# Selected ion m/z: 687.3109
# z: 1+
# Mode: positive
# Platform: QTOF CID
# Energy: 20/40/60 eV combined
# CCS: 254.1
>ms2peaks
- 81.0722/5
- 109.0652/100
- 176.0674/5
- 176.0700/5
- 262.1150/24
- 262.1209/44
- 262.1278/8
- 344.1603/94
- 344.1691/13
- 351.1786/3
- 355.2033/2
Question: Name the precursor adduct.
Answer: [2M+H]+
Question: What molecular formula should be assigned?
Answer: C18H21N3O4
Question: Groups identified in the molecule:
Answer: lactam; urea; benzene ring; furan
Question: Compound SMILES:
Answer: c1cc(C(C)NC(=O)NC(C)c2ccc(C)o2)cc2c1OCC(=O)N2
